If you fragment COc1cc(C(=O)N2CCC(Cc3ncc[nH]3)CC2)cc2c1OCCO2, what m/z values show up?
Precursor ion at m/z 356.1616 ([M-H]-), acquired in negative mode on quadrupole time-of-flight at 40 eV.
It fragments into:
(80.0369 0.022), (120.0685 0.022), (135.0931 0.202) [C8H11N2-], (145.0769 0.033) [C9H9N2-], (147.0927 1.000) [C9H11N2-], (165.0216 0.036), (208.0585 0.113) [C10H10NO4-], (208.0649 0.190), (226.1338 0.043) [C14H16N3-], (300.1303 0.033) [C16H18N3O3-], (300.1438 0.025), (326.1475 0.052) [C18H20N3O3-], (328.1308 0.395), (356.1687 0.038)
